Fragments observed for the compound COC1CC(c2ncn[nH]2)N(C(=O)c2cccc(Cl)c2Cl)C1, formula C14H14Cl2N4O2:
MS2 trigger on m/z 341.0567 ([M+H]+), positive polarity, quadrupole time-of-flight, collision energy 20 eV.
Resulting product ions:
Big peaks [above 30% of base peak]: 341.057 [C14H15Cl2N4O2+]	246.009 [C10H10Cl2NO2+]	172.956 [C7H3Cl2O+]
Mid-size peaks [5-30%]: 309.030 [C13H11Cl2N4O+]	120.056 [C6H6N3+]
Small peaks [below 5%]: 167.093 [C7H11N4O+]	137.083
